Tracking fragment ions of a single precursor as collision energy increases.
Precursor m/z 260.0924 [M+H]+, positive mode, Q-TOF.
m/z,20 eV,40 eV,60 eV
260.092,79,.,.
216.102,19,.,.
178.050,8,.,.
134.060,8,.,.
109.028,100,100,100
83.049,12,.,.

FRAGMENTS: 216.102 C13H14NO2+, 109.028 C6H5O2+, 83.049 C5H7O+
FORMULA: C14H13NO4
SMILES: Cc1cc(NC(=O)c2ccoc2C)ccc1C(=O)O
